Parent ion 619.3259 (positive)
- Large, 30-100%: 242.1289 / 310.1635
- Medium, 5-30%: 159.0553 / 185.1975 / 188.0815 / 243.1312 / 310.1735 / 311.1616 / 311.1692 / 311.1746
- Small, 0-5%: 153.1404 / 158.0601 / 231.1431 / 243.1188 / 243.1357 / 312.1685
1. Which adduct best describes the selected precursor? [2M+H]+
2. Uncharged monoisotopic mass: 309.1590
3. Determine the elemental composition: C17H19N5O
4. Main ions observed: 310.1635 C17H20N5O+; 242.1289 C14H16N3O+; 159.0553 C9H7N2O+
5. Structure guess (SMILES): Cc1cccc2nc(C(=O)N3CCCC(n4ccnc4)C3)cn12
6. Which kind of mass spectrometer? Bruker timsTOF Pro 2
7. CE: stepped 20/40/60 eV
